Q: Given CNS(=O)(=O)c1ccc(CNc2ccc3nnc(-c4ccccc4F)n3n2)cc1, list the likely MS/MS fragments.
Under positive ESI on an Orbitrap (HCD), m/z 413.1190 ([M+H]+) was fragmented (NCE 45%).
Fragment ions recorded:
- LARGE: 54.034	120.080	215.073	229.076	318.115	319.123	413.119
- MEDIUM: 89.038	199.055	211.079	289.088
